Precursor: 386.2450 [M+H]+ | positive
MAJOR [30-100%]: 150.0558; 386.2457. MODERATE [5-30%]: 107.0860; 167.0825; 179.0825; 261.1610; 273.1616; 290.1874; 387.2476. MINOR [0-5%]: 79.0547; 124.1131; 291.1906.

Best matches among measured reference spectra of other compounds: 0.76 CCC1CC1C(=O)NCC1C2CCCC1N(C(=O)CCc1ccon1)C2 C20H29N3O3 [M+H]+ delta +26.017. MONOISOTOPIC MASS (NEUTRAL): 385.2365. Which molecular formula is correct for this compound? C22H31N3O3. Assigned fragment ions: 290.1874 C16H24N3O2+, 273.1616 C16H21N2O2+, 261.1610 C15H21N2O2+, 179.0825 C9H11N2O2+, 167.0825 C8H11N2O2+, 150.0558 C8H8NO2+, 124.1131 C8H14N+, 107.0860 C8H11+. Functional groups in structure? amide; pyrrolidine. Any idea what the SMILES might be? CC1CC(C(=O)NCC23CCCC2N(C(=O)c2coc(CC4CC4)n2)CC3)C1. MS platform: Bruker timsTOF Pro 2. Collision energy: 20/40/60 eV combined. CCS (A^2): 194.6.
